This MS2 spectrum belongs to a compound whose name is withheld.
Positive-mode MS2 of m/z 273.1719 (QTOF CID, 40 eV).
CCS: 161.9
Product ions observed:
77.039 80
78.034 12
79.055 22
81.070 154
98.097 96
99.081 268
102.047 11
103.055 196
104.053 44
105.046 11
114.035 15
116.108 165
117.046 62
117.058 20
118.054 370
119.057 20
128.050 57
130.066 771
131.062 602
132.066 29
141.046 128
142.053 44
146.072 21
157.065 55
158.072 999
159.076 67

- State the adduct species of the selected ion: [M+H]+
- MolecularFormula: C15H20N4O
- Tentative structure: c1(-c2n[nH]cc2CNCC2(C)CCCO2)cccnc1
